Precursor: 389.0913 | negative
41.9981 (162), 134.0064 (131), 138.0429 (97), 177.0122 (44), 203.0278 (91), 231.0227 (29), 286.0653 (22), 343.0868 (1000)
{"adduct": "[M+HCOO]-", "candidate_formulas": "C12H20F3N2O2PS (-1.2 ppm), C14H21ClF3O2P (+3.2 ppm), C9H21N4O6PS (+3.4 ppm), C16H16N4O3S (-3.5 ppm), C17H22Cl2O3 (-4.4 ppm); 46 CHNOPSFCl formulas within 5 ppm", "formula": "C16H16N4O3S", "precursor_ion": "C17H17N4O5S-", "fragments": "343.0868 C16H15N4O3S-, 203.0278 C10H7N2OS-, 138.0429 C6H6N2O2-, 134.0064 C7H4NS-, 41.9981 CNO-", "rdbe": "11", "smiles": "CN1C(=O)NC2(CCN(C(=O)c3ccc4ncsc4c3)CC2)C1=O", "instrument": "Orbitrap ID-X, MSn scans merged into one pseudo-MS2", "collision_energy": "merged NCE 15/20/40/60"}
